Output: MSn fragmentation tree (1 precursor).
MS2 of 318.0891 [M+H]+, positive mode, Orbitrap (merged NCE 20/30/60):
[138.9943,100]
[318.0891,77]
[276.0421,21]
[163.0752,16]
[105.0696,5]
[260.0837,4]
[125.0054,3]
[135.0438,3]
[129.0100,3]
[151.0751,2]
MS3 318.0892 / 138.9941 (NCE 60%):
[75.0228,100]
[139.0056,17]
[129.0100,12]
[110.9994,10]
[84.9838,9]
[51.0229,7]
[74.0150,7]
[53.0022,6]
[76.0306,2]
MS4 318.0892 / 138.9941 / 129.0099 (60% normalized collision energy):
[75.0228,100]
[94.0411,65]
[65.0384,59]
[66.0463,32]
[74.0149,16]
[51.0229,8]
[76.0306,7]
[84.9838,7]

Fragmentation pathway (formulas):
C17H17ClNO3+, minus C10H13NO2 gives C7H4ClO+
What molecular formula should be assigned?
C17H16ClNO3
Compound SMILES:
CCCc1cc2c(cc1NC(=O)c1ccccc1Cl)OCO2
